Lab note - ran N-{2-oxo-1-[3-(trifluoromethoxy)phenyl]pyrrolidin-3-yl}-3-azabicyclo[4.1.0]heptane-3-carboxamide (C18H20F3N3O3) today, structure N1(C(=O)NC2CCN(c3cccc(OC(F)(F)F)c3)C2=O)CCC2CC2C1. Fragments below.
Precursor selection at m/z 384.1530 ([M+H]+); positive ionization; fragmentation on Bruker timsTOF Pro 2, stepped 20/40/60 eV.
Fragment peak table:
384.1540 999 C18H21F3N3O3+
287.0650 292 C12H10F3N2O3+
261.0857 309 C11H12F3N2O2+
259.0693 45 C11H10F3N2O2+
244.0585 93 C11H9F3NO2+
216.0645 27
190.0487 287
188.0326 37 C8H5F3NO+
158.0608 24
124.0766 416
106.0663 113
98.0975 68 C6H12N+
96.0818 41 C6H10N+
81.0714 219 C6H9+
79.0559 143
77.0401 34
